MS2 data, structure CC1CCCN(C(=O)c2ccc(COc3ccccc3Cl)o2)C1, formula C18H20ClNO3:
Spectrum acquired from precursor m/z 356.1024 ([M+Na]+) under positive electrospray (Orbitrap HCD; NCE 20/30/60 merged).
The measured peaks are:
faint, below 5%:
81.0332 [C5H5O+]; 126.1273; 320.1258 [C18H19NNaO3+]; 321.1340 [C18H20NNaO3+]
intense, above 30% of base peak:
229.1073 [C12H16NNaO2+]; 356.1020 [C18H20ClNNaO3+]
